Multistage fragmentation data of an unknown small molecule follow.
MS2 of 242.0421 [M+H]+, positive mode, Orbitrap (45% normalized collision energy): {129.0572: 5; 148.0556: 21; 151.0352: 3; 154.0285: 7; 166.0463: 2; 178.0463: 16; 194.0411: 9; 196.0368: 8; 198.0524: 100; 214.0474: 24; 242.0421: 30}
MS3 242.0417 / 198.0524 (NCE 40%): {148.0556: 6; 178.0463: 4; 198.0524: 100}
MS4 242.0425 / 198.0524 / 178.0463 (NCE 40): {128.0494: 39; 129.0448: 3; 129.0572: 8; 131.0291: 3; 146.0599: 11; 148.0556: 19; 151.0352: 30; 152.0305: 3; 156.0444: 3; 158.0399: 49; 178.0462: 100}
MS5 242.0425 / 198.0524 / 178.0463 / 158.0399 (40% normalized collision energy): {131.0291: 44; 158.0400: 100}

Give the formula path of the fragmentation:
C11H7F3NO2+, minus CO2 gives C10H7F3N+, minus FH gives C10H6F2N+, minus FH gives C10H5FN+
{"formula": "C11H6F3NO2", "smiles": "O=C(O)c1cnc2ccccc2c1C(F)(F)F"}
